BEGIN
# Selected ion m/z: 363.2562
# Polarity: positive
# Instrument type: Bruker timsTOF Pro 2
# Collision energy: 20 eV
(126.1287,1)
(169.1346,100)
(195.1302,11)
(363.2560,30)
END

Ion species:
[M+H]+
Which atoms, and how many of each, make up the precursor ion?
C20H32FN4O+
So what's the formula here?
C20H31FN4O
Identify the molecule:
4-(2-fluorophenyl)-2-methyl-N-(1-propylpiperidin-4-yl)piperazine-1-carboxamide
Give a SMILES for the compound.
CCCN1CCC(NC(=O)N2CCN(c3ccccc3F)CC2C)CC1
